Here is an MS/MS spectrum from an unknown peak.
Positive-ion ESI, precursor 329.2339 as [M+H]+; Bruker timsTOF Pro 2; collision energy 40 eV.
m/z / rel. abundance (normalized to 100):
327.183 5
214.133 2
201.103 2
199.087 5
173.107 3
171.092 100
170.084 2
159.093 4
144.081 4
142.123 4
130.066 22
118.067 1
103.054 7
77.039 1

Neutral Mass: 328.2263
Formula: C19H28N4O
Rdbe: 8
Groups: methoxy, secondary amine, tertiary amine, benzene ring, piperidine, imidazole
Name: [2-(4-methoxypiperidin-1-yl)ethyl][(2-methyl-1-phenyl-1H-imidazol-5-yl)methyl]amine
Smiles: COC1CCN(CCNCc2cnc(C)n2-c2ccccc2)CC1
